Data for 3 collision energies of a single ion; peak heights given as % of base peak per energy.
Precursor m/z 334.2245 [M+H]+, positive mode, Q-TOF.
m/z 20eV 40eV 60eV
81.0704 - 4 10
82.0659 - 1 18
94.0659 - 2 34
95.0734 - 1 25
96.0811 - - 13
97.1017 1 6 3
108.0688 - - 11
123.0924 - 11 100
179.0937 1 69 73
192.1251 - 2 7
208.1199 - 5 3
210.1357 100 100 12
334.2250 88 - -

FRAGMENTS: 210.1357 C9H16N5O+, 179.0937 C8H11N4O+, 108.0688 C6H8N2+, 96.0811 C6H10N+, 95.0734 C6H9N+, 94.0659 C6H8N+, 82.0659 C5H8N+
FORMULA: C17H27N5O2
SMILES: CNC(=O)c1nc(C2CCN(C(=O)CC3CCCC3C)CC2)n[nH]1
